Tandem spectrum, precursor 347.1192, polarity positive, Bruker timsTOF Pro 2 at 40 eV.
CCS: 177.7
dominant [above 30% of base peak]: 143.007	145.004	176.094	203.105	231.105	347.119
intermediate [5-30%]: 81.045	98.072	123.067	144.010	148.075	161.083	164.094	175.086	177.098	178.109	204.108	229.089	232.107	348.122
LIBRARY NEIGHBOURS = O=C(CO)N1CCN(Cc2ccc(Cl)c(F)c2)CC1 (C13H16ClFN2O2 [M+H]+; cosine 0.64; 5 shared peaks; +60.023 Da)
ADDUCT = [M+H]+
FORMULA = C16H16ClFN6
FRAGMENTS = 203.105 C9H11N6+, 176.094 C8H10N5+, 175.086 C8H9N5+, 161.083 C8H9N4+, 143.007 C7H5ClF+, 98.072 C4H8N3+, 81.045 C4H5N2+
SMILES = Cc1cc(N)n(-c2cc(N(C)Cc3c(F)cccc3Cl)ncn2)n1
NAME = 6-(5-amino-3-methyl-1H-pyrazol-1-yl)-N-[(2-chloro-6-fluorophenyl)methyl]-N-methylpyrimidin-4-amine
